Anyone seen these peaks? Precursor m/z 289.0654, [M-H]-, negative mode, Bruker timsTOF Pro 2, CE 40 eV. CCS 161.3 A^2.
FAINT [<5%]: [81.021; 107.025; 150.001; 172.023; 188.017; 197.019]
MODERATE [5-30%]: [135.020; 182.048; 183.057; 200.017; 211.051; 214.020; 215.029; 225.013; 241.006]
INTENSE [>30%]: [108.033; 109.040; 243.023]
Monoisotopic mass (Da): 290.0725
Report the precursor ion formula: C14H13N2O3S-
Which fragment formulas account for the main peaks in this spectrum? 243.023 C12H7N2O2S-; 211.051 C12H7N2O2-; 135.020 C6H3N2O2-; 109.040 C5H5N2O-; 108.033 C5H4N2O-
What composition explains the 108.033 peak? C5H4N2O-
The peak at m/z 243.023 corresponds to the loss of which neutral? C2H6O
Predicted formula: C14H14N2O3S
Rings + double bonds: 9
Which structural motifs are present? amide, phenol, benzene ring, pyridine
Identify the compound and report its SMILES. CCS(=O)c1ccccc1C(=O)Nc1ncccc1O
